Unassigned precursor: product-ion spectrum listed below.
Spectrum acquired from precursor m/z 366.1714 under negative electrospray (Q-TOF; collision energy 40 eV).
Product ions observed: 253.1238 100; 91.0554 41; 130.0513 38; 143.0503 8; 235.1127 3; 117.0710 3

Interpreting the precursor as [M-H]- gives M = 366.1714 + 1.0073, i.e. 367.1787 Da.
Considering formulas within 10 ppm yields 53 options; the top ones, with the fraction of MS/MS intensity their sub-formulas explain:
C22H25NO4 +0.9 ppm, 100%
C12H23F2N7O4 +2.0 ppm, 96%
C16H26N5O3P +3.7 ppm, 100%
C15H22FN7O3 +5.1 ppm, 100%
Result: C22H25NO4 (+0.9 ppm, RDBE 11). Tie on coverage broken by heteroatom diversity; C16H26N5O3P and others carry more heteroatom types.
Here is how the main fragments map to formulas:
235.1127 C17H15O-, loss of C5H9NO3
143.0503 C10H7O-, loss of C12H17NO3
130.0513 C5H8NO3-, loss of C17H16O
117.0710 C9H9-, loss of C13H15NO4
91.0554 C7H7-, loss of C15H17NO4
Possible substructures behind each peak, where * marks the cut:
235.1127 *C(=O)CC(Cc1ccccc1)Cc1ccccc1
130.0513 *N1CCOCC1C(=O)O
Everything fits 4-(3-benzyl-4-phenylbutanoyl)morpholine-3-carboxylic acid, C22H25NO4, SMILES O=C(O)C1COCCN1C(=O)CC(Cc1ccccc1)Cc1ccccc1.
